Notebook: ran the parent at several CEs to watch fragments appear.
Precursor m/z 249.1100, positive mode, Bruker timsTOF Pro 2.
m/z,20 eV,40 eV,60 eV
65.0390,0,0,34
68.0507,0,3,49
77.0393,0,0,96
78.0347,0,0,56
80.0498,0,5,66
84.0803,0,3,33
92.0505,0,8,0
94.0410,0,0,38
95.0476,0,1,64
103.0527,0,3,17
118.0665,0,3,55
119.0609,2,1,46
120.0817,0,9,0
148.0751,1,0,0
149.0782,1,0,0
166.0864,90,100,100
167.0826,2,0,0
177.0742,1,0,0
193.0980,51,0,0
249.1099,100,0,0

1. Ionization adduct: [M+H]+
2. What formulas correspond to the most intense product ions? 95.0476 C6H7O+, 84.0803 C5H10N+, 80.0498 C5H6N+, 78.0347 C5H4N+, 77.0393 C6H5+, 68.0507 C4H6N+, 65.0390 C5H5+
3. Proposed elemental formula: C10H12N6O2
4. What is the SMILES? C(=O)(O)C1CCCN(c2ccc3nnnn3n2)C1
5. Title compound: 1-{[1,2,3,4]tetrazolo[1,5-b]pyridazin-6-yl}piperidine-3-carboxylic acid
